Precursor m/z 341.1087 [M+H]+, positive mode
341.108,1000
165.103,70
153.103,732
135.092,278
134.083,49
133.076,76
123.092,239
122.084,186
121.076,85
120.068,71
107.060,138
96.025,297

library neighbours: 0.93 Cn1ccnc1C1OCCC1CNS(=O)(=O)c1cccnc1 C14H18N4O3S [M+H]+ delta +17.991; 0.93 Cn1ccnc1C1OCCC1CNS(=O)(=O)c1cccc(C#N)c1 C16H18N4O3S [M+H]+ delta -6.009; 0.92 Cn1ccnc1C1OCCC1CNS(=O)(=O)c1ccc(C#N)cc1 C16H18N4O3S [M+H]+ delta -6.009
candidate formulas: C14H17FN4O3S (+2.6 ppm), C17H19F2O3P (-7.5 ppm), C13H16F4N2O4 (-9.4 ppm); 89 CHNOPSFCl formulas within 10 ppm
formula: C14H17FN4O3S
smiles: Cn1ccnc1C1OCCC1CNS(=O)(=O)c1cncc(F)c1
instrument: Bruker timsTOF Pro 2
collision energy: 20/40/60 eV combined
ccs: 173.0
